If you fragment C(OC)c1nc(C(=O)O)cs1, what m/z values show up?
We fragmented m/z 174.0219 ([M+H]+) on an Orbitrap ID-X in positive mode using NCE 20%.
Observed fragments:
ABUNDANT, >30%	174.0220
LESS ABUNDANT, 5-30%	141.9958 160.0063
